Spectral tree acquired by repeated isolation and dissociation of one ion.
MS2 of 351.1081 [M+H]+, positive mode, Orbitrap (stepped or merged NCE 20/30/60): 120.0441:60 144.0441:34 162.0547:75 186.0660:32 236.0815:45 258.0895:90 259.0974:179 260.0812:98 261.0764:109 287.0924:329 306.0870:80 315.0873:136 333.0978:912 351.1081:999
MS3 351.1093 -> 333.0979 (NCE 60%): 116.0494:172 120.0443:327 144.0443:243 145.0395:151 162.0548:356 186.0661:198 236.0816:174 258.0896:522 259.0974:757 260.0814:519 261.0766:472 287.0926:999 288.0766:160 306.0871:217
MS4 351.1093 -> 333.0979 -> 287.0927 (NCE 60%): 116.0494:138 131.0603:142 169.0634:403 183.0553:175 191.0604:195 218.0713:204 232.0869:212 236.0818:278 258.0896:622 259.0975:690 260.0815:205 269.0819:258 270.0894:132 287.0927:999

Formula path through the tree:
C18H15N4O4+ -(H2O)-> C18H13N4O3+ -(CH2O2)-> C17H11N4O+
{"formula": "C18H14N4O4", "smiles": "O=C(O)c1cccc(Nc2nccc(Nc3ccccc3C(=O)O)n2)c1", "name": "Bisanilinopyrimidine, 3q"}
